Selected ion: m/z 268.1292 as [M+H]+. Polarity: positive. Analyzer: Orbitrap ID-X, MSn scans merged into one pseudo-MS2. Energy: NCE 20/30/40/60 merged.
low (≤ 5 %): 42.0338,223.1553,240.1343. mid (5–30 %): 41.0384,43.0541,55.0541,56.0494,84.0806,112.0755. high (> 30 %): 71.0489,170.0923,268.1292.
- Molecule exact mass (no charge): 267.1219
- Formula: C12H17N3O4
- For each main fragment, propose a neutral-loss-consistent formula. 170.0923 C7H12N3O2+; 112.0755 C6H10NO+; 84.0806 C5H10N+; 71.0489 C4H7O+; 56.0494 C3H6N+; 55.0541 C4H7+; 43.0541 C3H7+; 41.0384 C3H5+
- Signature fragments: 84.0806 = tetrahydropyridinium (piperidine type)
- Double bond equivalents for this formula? 6
- Annotated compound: 5-[1-(oxolane-2-carbonyl)piperidin-4-yl]-2,3-dihydro-1,3,4-oxadiazol-2-one
- Which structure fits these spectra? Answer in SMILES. O=C(C1CCCO1)N1CCC(c2n[nH]c(=O)o2)CC1
